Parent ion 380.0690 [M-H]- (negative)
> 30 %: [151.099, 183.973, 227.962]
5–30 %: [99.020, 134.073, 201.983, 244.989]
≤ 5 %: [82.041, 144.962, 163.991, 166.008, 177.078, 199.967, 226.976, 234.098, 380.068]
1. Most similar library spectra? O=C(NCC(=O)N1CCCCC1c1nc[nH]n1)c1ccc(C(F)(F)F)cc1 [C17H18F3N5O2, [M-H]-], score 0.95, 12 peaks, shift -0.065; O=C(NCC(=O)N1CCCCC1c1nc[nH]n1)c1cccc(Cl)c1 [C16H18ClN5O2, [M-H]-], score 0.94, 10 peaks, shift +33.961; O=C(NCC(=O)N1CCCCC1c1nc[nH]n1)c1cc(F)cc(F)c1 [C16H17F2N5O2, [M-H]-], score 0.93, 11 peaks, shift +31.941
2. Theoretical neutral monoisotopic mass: 381.0759
3. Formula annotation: C16H17Cl2N5O2
4. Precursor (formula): C16H16Cl2N5O2-
5. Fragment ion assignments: 244.989 C9H7Cl2N2O2-, 227.962 C9H4Cl2NO2-, 201.983 C8H6Cl2NO-, 183.973 C8H4Cl2N-, 151.099 C7H11N4-, 144.962 C6H3Cl2-, 134.073 C7H8N3-, 99.020 C3H3N2O2-
6. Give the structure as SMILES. O=C(NCC(=O)N1CCCCC1c1nc[nH]n1)c1ccc(Cl)c(Cl)c1
7. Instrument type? Bruker timsTOF Pro 2
8. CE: 40 eV
9. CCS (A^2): 185.9
